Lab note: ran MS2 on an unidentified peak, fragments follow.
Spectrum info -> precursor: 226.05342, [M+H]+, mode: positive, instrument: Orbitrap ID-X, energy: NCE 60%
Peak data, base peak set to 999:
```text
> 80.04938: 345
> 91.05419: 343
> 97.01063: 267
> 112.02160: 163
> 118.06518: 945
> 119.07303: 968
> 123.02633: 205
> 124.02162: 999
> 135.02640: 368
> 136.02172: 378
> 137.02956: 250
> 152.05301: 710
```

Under [M+H]+, neutral M equals 226.05342 - 1.0073 = 225.0461 Da.
Candidate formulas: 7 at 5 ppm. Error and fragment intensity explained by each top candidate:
C10H11NO3S +0.8 ppm, 100%
C8H13F2NS2 +1.8 ppm, 13%
C10H9ClFN3 -3.4 ppm, 44%
C7H12FNO4S -4.3 ppm, 13%
C5H12ClN5OS +4.6 ppm, 13%
m/z 124.02162 fits C6H6NS+ from C10H11NO3S but has no sub-formula in C10H9ClFN3.
Fragments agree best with C10H11NO3S, which has 6 rings plus double bonds and a +0.8 ppm error.
Working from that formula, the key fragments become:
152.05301 C8H10NS+, loss of C2H2O3
137.02956 C7H7NS+, loss of C3H5O3
136.02172 C7H6NS+, loss of C3H6O3
135.02640 C8H7S+, loss of C2H5NO3
124.02162 C6H6NS+, loss of C4H6O3
97.01063 C5H5S+, loss of C5H7NO3
80.04938 C5H6N+, loss of C5H6O3S
Q: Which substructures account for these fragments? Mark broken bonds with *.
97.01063 *Cc1sccc1*
The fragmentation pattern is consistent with O=C(O)CN1C(=O)CCCc2sccc21, formula C10H11NO3S.
